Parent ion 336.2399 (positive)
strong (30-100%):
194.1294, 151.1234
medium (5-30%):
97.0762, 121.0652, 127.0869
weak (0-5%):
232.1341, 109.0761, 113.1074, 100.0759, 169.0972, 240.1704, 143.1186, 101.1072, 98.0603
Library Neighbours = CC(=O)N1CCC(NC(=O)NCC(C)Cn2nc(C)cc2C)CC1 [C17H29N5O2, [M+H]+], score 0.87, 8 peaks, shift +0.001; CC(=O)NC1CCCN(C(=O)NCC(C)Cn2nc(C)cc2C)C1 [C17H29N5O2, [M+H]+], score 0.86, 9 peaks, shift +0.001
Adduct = [M+H]+
Neutral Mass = 335.2321
Formula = C17H29N5O2
Smiles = CC(=O)N1CCCN(C(=O)NCC(C)Cn2nc(C)cc2C)CC1
Instrument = Bruker timsTOF Pro 2
Collision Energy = 40 eV
Ccs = 176.0
